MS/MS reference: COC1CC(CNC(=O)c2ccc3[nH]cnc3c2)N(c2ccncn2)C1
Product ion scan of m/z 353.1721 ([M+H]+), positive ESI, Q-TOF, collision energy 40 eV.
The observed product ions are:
(117.045, 12) = C7H5N2+;
(120.056, 2) = C6H6N3+;
(137.059, 3);
(145.040, 100) = C8H5N2O+;
(152.082, 5) = C7H10N3O+;
(160.087, 12) = C9H10N3+;
(192.114, 11) = C10H14N3O+;
(209.140, 16) = C10H17N4O+
